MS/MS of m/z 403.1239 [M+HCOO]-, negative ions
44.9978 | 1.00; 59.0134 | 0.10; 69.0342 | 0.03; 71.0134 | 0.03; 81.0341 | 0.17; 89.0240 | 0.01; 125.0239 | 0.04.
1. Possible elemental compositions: C10H15FN10O4 (-1.3 ppm), C16H22O9 (-1.9 ppm), C18H25ClFO2P (-2.2 ppm), C12H19ClN8O3 (-3.3 ppm); 45 CHNOPSFCl formulas within 5 ppm
2. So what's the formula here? C16H22O9
3. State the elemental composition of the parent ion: C17H23O11-
4. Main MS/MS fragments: 125.0239 C6H5O3-; 81.0341 C5H5O-; 71.0134 C3H3O2-; 59.0134 C2H3O2-; 44.9978 CHO2-
5. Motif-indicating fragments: 59.0134 = acetate or sugar cross-ring ion
6. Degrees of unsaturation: 6
7. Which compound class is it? Organooxygen compounds / Carbohydrates and carbohydrate conjugates
8. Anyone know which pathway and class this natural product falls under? Terpenoids; Monoterpenoids
9. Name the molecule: Sweroside
10. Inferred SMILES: C=CC1C(OC2OC(CO)C(O)C(O)C2O)OC=C2C(=O)OCCC21
11. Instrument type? Orbitrap ID-X
12. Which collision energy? NCE 60
